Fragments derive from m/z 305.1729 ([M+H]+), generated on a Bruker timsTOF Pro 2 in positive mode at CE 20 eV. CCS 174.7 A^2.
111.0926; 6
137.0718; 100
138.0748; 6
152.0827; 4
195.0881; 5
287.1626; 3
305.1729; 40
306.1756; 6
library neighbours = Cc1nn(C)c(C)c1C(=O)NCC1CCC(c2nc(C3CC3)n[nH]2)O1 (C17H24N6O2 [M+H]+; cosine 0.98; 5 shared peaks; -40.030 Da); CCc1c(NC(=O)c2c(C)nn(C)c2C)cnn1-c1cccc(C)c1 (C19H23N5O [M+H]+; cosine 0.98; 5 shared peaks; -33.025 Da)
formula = C14H20N6O2
precursor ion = C14H21N6O2+
smiles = CCc1nn(C)cc1C(=O)NCC1CCC(c2ncn[nH]2)O1
